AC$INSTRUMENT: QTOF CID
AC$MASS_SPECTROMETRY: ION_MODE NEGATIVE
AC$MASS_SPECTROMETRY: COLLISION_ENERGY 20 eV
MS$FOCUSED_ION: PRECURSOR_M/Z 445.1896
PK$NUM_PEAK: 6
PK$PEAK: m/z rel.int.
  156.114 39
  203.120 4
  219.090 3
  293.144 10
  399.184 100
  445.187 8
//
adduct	[M+HCOO]-
candidate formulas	C21H25FN4O3 (+0.8 ppm), C14H28N10S2 (-6.5 ppm), C9H22F6N10O (+7.9 ppm); 96 CHNOPSFCl formulas within 10 ppm
formula	C21H25FN4O3
groups	urea; benzene ring; piperidine; aryl fluoride
smiles	CNC(=O)NC1CCN(C(=O)NCc2ccccc2Oc2cccc(F)c2)CC1
name	N-{[2-(3-fluorophenoxy)phenyl]methyl}-4-[(methylcarbamoyl)amino]piperidine-1-carboxamide
